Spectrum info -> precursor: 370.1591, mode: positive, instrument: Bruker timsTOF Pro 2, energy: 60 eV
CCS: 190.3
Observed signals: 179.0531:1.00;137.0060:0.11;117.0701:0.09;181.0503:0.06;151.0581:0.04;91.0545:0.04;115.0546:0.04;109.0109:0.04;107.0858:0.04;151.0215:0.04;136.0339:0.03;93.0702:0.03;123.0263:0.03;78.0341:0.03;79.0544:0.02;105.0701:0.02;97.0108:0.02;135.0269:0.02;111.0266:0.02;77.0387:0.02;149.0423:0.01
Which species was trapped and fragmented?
[M+H]+
Proposed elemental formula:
C20H23N3O2S
Report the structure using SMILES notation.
CC1CCc2sc(C(=O)N3CCN(C(=O)c4ccccn4)CC3)cc2C1
